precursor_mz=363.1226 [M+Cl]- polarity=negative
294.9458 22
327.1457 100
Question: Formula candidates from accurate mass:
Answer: C15H22F2N4S (-0.4 ppm), C14H24ClF3N2O (+0.8 ppm), C17H20N4O3 (-1.0 ppm); 23 CHNOPSFCl formulas within 5 ppm
Question: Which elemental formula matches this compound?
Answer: C17H20N4O3
Question: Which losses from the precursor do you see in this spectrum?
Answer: ClH (hydrogen chloride) to 327.1457
Question: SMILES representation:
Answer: COc1cccc(CCCN2C(=O)NC(Cc3cnc[nH]3)C2=O)c1
Question: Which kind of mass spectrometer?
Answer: Orbitrap ID-X
Question: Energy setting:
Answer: merged NCE 15/20/60
